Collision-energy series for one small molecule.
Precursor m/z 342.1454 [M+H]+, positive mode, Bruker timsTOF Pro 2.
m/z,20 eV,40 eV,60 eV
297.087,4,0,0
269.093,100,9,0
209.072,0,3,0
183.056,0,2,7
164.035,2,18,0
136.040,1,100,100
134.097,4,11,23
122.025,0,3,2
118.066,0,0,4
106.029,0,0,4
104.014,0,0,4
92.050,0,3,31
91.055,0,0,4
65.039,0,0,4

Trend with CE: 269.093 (C15H13N2O3+) dominant early, 136.040 (C7H6NO2+) dominant late.
Major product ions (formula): 269.093 C15H13N2O3+; 164.035 C8H6NO3+; 136.040 C7H6NO2+; 134.097 C9H12N+; 92.050 C6H6N+
What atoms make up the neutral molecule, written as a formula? C18H19N3O4
Report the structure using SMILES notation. COC(=O)c1cccc(C(=O)NC(C(=O)N(C)C)c2ccccc2)n1
